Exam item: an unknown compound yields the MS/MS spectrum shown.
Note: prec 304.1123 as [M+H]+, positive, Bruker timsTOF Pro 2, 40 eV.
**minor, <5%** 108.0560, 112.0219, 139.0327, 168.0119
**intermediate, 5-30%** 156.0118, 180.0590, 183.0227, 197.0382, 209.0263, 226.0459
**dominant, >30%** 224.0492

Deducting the [M+H]+ adduct from the precursor gives 304.1123 - 1.0073 = 303.1050 Da.
Formula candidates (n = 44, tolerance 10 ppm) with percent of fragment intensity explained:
C12H18FN3O3S -0.9 ppm, 100%
C13H11F2N7 +2.1 ppm, 84%
C15H17N3O2S +2.9 ppm, 100%
C14H19ClFNO3 +4.2 ppm, 83%
Tie-break: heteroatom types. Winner C15H17N3O2S (+2.9 ppm, RDBE 9); runner-up C12H18FN3O3S needs more element kinds.
Assign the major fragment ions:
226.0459 C12H8N3S+, loss of C3H10O2
224.0492 C9H10N3O2S+, loss of C6H8
209.0263 C8H7N3O2S+, loss of C7H11
180.0590 C8H10N3S+, loss of C7H8O2
Interpreted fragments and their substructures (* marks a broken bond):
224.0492 *OC(=O)c1sc(-c2cnn(C)c2)nc1C
180.0590 *c1sc(-c2cnn(C)c2)nc1C
What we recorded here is [1,1'-bi(cyclopropane)]-1-yl 4-methyl-2-(1-methyl-1H-pyrazol-4-yl)-1,3-thiazole-5-carboxylate, with formula C15H17N3O2S and SMILES Cc1nc(-c2cnn(C)c2)sc1C(=O)OC1(C2CC2)CC1.
